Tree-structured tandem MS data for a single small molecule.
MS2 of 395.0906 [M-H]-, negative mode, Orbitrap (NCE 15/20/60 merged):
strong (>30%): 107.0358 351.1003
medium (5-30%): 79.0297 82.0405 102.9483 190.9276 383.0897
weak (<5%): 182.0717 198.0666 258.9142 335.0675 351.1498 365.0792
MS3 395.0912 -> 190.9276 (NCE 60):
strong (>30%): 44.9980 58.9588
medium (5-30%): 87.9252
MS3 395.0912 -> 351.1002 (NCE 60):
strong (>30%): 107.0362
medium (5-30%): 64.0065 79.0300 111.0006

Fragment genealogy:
C20H16ClN4O3- -(CO2)-> C19H16ClN4O-
Q: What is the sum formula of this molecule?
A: C20H17ClN4O3
Q: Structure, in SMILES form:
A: COc1ccc2c(c1)C(c1ccc(Cl)cc1)=NC(CC(=O)O)c1nnc(C)n1-2
Q: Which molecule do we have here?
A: I-BET762 carboxylic acid
